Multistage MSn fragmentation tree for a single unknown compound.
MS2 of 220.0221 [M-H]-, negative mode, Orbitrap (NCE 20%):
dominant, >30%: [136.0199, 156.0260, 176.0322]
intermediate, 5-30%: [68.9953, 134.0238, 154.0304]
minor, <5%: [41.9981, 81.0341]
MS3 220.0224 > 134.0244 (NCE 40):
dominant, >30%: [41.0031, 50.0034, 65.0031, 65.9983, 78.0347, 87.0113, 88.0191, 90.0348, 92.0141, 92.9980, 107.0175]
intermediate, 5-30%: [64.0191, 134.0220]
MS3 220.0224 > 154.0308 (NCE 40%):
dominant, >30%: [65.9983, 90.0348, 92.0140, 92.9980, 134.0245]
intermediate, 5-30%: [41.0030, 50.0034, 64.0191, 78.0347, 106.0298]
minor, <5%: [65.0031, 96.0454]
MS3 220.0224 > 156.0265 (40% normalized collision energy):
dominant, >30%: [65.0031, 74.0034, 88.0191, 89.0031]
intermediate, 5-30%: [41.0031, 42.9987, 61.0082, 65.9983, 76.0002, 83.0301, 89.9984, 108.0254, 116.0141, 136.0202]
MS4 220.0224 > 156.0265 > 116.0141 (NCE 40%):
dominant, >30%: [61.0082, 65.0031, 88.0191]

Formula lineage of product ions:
C8H5F3NO3- -(CHF3O)-> C7H4NO2-
C8H5F3NO3- -(CF2O)-> C7H5FNO2-
C8H5F3NO3- -(CHFO2)-> C7H4F2NO- -(F2H2)-> C7H2NO-
1. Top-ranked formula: C8H6F3NO3
2. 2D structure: OC(=O)c1cccn(CC(F)(F)F)c1=O
